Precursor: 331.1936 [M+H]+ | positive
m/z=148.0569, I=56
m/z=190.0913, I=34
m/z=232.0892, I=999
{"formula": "C18H23FN4O", "precursor_ion": "C18H24FN4O+", "rdbe": "9", "groups": "urea; benzene ring; piperidine; imidazole; aryl fluoride", "smiles": "c1(F)cc(CNC(=O)N2CCCC(C)C2)ccc1-n1ccnc1C", "name": "N-{[3-fluoro-4-(2-methyl-1H-imidazol-1-yl)phenyl]methyl}-3-methylpiperidine-1-carboxamide", "instrument": "Bruker timsTOF Pro 2", "collision_energy": "40 eV", "ccs": "189.2"}
